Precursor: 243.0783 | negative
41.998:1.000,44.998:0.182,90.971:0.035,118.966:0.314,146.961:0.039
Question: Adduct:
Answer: [M-H]-
Question: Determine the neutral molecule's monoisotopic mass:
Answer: 244.0859
Question: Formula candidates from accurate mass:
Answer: C6H18ClN4O2P (-0.1 ppm), C8H15F3N2OS (-0.6 ppm), C10H13FN2O4 (-1.5 ppm), C10H19ClF2S (-3.4 ppm), C11H17O4P (-3.6 ppm); 10 CHNOPSFCl formulas within 5 ppm
Question: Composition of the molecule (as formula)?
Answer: C10H13FN2O4
Question: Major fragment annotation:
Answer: 41.998 CNO-
Question: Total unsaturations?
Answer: 5
Question: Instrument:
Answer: Orbitrap ID-X
Question: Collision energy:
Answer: NCE 60%
